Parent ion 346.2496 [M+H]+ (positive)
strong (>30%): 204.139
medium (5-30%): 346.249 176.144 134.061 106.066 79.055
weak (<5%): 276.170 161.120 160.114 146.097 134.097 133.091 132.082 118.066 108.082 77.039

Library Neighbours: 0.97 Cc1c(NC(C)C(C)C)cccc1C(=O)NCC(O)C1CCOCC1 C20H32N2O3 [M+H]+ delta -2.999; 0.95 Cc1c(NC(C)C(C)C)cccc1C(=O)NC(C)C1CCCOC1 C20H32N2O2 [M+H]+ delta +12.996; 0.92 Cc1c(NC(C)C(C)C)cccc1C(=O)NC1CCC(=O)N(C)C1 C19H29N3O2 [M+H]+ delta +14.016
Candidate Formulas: C20H31N3O2 (+2.0 ppm), C15H29F2N7 (-8.5 ppm), C16H27N9 (+9.8 ppm); 15 CHNOPSFCl formulas within 10 ppm
Formula: C20H31N3O2
Precursor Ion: C20H32N3O2+
Fragments: 204.139 C13H18NO+, 134.061 C8H8NO+, 106.066 C7H8N+
Diagnostic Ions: 77.039 = phenyl
Smiles: CC(=O)NC1CCCN(C(=O)c2cccc(NC(C)C(C)C)c2C)C1
Instrument: Bruker timsTOF Pro 2
Collision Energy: stepped 20/40/60 eV
Ccs: 182.9
